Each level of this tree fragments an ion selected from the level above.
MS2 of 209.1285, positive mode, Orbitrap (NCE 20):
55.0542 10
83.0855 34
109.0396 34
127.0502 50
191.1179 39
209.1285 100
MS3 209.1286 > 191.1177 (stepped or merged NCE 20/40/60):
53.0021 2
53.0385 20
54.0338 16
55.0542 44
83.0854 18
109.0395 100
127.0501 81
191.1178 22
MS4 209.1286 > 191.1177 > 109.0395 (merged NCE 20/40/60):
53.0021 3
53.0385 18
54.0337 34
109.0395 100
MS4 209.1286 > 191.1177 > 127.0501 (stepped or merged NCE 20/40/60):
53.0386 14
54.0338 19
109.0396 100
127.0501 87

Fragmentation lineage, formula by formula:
C11H17N2O2+ -(H2O)-> C11H15N2O+ -(C6H10)-> C5H5N2O+
State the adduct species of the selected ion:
[M+H]+
Predicted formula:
C11H16N2O2
Molecular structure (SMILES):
Cc1cc(C(=O)O)nn1C1CCCCC1
